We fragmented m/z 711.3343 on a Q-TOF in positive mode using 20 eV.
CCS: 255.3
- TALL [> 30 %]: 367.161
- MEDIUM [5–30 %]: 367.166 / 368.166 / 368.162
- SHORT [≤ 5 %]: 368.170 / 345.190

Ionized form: [2M+Na]+. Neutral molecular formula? C19H24N2O4.
